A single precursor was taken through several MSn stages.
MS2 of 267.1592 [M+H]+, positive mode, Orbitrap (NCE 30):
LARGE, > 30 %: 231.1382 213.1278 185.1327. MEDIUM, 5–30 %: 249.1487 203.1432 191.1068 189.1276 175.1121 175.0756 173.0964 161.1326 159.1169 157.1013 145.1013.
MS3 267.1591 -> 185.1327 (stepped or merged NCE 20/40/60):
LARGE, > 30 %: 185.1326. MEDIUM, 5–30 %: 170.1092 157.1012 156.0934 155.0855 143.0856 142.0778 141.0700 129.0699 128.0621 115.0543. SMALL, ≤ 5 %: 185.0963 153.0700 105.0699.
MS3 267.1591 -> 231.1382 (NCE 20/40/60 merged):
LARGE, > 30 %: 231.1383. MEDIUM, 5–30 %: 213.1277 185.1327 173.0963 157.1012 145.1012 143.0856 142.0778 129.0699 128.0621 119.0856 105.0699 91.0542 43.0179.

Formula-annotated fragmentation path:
C15H23O4+ -(CH6O4)-> C14H17+
C15H23O4+ -(H4O2)-> C15H19O2+
Formula	C15H22O4
Np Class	Terpenoids > Sesquiterpenoids
Name	Zedoalactone c
Smiles	CC1=C2CC3C(CCC3(C)O)C(C)(O)CC2OC1=O
